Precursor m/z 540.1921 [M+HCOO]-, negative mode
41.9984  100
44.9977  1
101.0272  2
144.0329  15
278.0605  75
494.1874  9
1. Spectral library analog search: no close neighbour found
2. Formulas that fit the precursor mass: C25H29N5O4S (-0.3 ppm), C14H34FN7O7S2 (-1.3 ppm), C27H36Cl2FNS (+1.9 ppm), C24H32F2N3O2PS (+3.6 ppm), C30H26FN3O3 (-3.9 ppm); 143 CHNOPSFCl formulas within 5 ppm
3. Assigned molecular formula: C25H29N5O4S
4. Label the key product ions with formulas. 494.1874 C25H28N5O4S-, 278.0605 C12H12N3O3S-, 41.9984 CNO-
5. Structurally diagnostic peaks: 41.9984 = cyanate
6. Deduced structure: O=C(NCCCN1CCCc2ccccc21)c1nnc(-c2ccc(S(=O)(=O)N3CCCC3)cc2)o1
7. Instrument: Orbitrap ID-X, MSn scans merged into one pseudo-MS2
8. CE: stepped or merged NCE 15/20/40/60
